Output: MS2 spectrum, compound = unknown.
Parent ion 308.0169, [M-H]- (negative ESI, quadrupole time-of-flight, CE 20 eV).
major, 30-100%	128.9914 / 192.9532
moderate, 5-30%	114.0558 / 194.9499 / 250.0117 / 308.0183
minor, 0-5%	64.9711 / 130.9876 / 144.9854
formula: C11H13ClFNO4S
smiles: CCCN(CC(=O)O)S(=O)(=O)c1cc(F)ccc1Cl
